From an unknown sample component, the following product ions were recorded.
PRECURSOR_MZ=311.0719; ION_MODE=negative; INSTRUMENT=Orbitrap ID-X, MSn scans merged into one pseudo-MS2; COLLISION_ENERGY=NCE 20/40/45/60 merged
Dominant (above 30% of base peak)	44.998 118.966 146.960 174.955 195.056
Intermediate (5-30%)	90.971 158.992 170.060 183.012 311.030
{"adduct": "[M-H]-", "formula": "C14H12N6OS", "smiles": "Cn1nnc(NC(=S)NC(=O)c2cccc3ccccc23)n1"}
